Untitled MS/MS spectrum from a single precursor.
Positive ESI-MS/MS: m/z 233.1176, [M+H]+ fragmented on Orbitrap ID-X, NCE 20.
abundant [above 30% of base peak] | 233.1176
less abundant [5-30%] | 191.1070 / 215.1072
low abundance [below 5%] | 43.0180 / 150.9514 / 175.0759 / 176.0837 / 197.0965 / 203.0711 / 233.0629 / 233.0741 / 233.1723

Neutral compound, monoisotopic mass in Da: 232.1099. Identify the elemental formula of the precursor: C14H17O3+. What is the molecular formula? C14H16O3. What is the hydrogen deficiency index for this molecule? 7. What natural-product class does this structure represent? Terpenoids / Meroterpenoids / Merohemiterpenoids. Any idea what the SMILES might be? COc1cc2c(cc1C(C)=O)C=CC(C)(C)O2. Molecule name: Encecalin. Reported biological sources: Encelia farinosa, Tithonia diversifolia, Helianthella quinquenervis, Centromadia fitchii, among others.
